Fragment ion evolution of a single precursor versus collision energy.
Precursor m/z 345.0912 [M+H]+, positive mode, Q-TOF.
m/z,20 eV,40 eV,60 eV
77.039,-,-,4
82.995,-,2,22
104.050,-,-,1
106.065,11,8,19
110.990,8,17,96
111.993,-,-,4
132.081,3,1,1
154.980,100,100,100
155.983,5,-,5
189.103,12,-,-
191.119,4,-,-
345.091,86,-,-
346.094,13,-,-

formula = C17H16N2O4S
smiles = O=C(O)c1ccc(C(=O)N(C)C2CCN(c3ccccc3)C2=O)s1
